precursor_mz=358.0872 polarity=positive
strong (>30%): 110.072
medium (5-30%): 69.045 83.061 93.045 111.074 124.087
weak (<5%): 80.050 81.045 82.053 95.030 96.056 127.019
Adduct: [M+H]+
Candidate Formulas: C14H22ClF2NOS2 (0.0 ppm), C14H16FN3O5S (+1.3 ppm), C16H17ClFNO5 (+5.6 ppm), C14H16F5NO2S (-6.3 ppm), C10H17F5NO5P (+9.7 ppm); 114 CHNOPSFCl formulas within 10 ppm
Formula: C14H16FN3O5S
Precursor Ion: C14H17FN3O5S+
Fragments: 124.087 C6H10N3+; 110.072 C5H8N3+; 96.056 C4H6N3+; 83.061 C4H7N2+; 69.045 C3H5N2+
Smiles: n1cc(N(CC)S(=O)(=O)c2ccc(OCC(=O)O)c(F)c2)cn1C
Instrument: Bruker timsTOF Pro 2
Collision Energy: 60 eV
Ccs: 178.0
